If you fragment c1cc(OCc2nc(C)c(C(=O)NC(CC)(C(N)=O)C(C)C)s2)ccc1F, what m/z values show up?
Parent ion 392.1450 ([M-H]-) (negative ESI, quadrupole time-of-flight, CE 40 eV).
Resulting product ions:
strong, > 30 %	111.0240,126.0430 [C5H6N2O2-]
medium, 5–30 %	169.0977 [C8H13N2O2-],150.0360,140.0587 [C6H8N2O2-],125.0352 [C5H5N2O2-]
weak, ≤ 5 %	70.9953
